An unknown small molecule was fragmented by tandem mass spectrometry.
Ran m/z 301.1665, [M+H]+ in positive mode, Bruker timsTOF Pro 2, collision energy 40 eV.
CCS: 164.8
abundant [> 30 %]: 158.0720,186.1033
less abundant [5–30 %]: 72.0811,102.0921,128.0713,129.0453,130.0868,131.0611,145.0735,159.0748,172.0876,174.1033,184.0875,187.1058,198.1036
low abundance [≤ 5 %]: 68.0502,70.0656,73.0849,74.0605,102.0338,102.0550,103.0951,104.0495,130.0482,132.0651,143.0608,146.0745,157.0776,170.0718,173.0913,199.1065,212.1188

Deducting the [M+H]+ adduct from the precursor gives 301.1665 - 1.0073 = 300.1592 Da.
10 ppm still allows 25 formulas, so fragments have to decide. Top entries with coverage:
C16H20N4O2 +2.0 ppm, 92%
C14H25N2O3P -3.5 ppm, 27%
C8H24N6O4S +4.2 ppm, 68%
C9H17FN10O +7.1 ppm, 55%
Unlike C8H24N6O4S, C16H20N4O2 can explain m/z 174.1033, namely as C10H12N3+.
The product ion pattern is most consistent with C16H20N4O2 (mass error +2.0 ppm, RDBE 9).
What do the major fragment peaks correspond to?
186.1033 C11H12N3+, loss of C5H9NO2
172.0876 C10H10N3+, loss of C6H11NO2
158.0720 C9H8N3+, loss of C7H13NO2
131.0611 C8H7N2+, loss of C8H14N2O2
130.0868 C6H12NO2+, loss of C10H9N3
129.0453 C8H5N2+, loss of C8H16N2O2
128.0713 C6H10NO2+, loss of C10H11N3
102.0921 C5H12NO+, loss of C11H9N3O
72.0811 C4H10N+, loss of C12H11N3O2
Structural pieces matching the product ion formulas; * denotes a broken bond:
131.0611 *c1cnc2ccccc2n1
129.0453 *c1cnc2ccccc2n1
Structure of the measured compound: methyl 2-[4-(quinoxalin-2-yl)-1,4-diazepan-1-yl]acetate, C16H20N4O2, COC(=O)CN1CCCN(c2cnc3ccccc3n2)CC1.
